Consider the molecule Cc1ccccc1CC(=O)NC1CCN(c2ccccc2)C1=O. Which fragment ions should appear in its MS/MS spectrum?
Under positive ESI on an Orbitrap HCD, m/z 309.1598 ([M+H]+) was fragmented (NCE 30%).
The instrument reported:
small peaks (<5%): 44.049	291.149 | mid-size peaks (5-30%): 105.069	160.075 | big peaks (>30%): 177.102	106.065
